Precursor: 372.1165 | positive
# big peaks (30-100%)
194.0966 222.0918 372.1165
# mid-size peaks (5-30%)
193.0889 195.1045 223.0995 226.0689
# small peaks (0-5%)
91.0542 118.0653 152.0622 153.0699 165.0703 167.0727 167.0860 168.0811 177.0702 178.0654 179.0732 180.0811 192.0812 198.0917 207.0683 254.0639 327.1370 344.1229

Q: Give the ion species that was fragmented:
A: [M+H]+
Q: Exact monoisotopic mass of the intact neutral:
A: 371.1092
Q: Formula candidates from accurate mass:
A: C22H17N3OS (0.0 ppm), C18H20ClF2NO3 (-2.0 ppm), C9H22ClN9OS2 (+4.0 ppm), C23H18NO2P (+4.6 ppm); 60 CHNOPSFCl formulas within 5 ppm
Q: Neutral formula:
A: C22H17N3OS
Q: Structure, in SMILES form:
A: Cc1cc(C=c2sc3nc4ccccc4n3c2=O)c(C)n1-c1ccccc1
Q: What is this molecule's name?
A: ITX3
Q: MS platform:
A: Orbitrap ID-X
Q: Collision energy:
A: stepped or merged NCE 20/45/60
